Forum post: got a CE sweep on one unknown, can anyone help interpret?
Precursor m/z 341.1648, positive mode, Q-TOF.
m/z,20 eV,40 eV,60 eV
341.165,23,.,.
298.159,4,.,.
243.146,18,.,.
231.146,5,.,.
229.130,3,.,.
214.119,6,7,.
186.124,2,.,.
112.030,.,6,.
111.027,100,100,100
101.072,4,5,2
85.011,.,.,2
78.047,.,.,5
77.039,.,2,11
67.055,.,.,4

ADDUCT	[M+H]+
FORMULA	C15H24N4O3S
SMILES	Cc1ccsc1CNC(=O)N1CCOC(CN(C)CC(N)=O)C1
